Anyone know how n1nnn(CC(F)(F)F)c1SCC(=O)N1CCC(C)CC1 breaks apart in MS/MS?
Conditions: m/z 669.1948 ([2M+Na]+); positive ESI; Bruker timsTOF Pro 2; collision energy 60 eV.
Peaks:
#m/e	I(rel)	assignment
120.0788	100.0	C6H11NNa+
122.0936	2.2	C6H13NNa+
162.0889	24.7	C8H13NNaO+
195.0697	29.0
